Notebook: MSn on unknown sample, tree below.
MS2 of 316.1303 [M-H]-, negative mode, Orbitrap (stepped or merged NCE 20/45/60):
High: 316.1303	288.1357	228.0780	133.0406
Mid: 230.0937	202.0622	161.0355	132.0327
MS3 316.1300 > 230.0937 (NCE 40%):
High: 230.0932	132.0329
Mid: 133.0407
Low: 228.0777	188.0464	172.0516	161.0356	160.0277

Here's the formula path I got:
C16H18N3O4- -(C4H6O2)-> C12H12N3O2-
{"formula": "C16H19N3O4", "smiles": "CC(C)(O)C1CCCN1C(=O)c1ccc2[nH]c(=O)c(=O)[nH]c2c1"}
